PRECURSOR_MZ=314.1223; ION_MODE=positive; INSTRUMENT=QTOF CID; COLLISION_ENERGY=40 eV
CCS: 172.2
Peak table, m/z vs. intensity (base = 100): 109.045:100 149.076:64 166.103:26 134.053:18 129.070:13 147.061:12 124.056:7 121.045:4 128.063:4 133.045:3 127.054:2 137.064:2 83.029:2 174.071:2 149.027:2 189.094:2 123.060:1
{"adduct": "[M+H]+", "formula": "C15H20FNO3S", "precursor_ion": "C15H21FNO3S+", "diagnostic_ions": "109.045 = fluorobenzyl", "groups": "amide, sulfone, benzene ring, aryl fluoride", "smiles": "CCCS(=O)(=O)CC(=O)NCC1(c2cccc(F)c2)CC1"}
